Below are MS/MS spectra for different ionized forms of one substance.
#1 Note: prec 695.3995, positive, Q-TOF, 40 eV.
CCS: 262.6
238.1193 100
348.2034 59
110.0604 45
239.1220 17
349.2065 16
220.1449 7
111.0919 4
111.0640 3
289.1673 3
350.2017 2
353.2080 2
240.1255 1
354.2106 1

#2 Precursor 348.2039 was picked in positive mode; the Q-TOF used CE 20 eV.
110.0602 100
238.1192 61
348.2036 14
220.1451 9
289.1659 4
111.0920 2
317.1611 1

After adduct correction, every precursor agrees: 347.1961 from 695.3995 as [2M+H]+, 347.1966 from 348.2039 as [M+H]+.
formula	C17H25N5O3
fragments	from the [2M+H]+ precursor, 348.2034 C17H26N5O3+, 238.1193 C11H16N3O3+, 220.1449 C12H18N3O+, 111.0919 C6H11N2+, 110.0604 C6H8NO+
smiles	N1(CC2CC(=O)N(C)C2c2c(C)nn(C)c2C)C(=O)NC(C)(C)C1=O
